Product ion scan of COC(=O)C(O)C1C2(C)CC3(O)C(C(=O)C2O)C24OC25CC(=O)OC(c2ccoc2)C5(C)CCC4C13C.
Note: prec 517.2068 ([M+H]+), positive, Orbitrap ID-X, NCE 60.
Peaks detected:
m, 5-30%: m/z 81.033 [C5H5O+] 133.065 [C9H9O+] 145.065 [C10H9O+] 147.080 [C10H11O+] 193.101 209.096 235.112 249.127 273.128 287.143
s, >30%: m/z 67.054 95.049 [C6H7O+]
